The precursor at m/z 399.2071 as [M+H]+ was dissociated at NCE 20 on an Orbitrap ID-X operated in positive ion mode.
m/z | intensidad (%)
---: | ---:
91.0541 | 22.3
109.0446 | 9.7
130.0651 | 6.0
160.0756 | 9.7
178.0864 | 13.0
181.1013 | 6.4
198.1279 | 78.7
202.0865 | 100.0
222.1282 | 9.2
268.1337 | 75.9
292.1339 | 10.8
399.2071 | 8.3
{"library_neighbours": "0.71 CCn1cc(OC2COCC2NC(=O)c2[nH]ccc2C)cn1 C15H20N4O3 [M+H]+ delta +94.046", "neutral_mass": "398.1994", "formula": "C26H26N2O2", "diagnostic_ions": "130.0651 = indolylmethyl (quinolinium); 91.0541 = benzyl/tropylium", "groups": "ester, methoxy, tertiary amine, benzene ring, indole", "smiles": "COC(=O)C(Cc1c[nH]c2ccccc12)N(Cc1ccccc1)Cc1ccccc1", "name": "TRPM8 antagonist 2"}
